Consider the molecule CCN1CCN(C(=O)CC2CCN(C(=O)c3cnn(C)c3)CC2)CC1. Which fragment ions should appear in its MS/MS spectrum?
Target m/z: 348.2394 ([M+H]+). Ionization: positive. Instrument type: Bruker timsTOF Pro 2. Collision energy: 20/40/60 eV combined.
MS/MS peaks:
above 30% of base peak: 109.040 [C5H5N2O+]; 348.240 [C18H30N5O2+]
5-30%: 115.123 [C6H15N2+]; 222.197 [C13H24N3+]; 266.186 [C14H24N3O2+]
below 5%: 236.140 [C12H18N3O2+]
CCS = 177.8
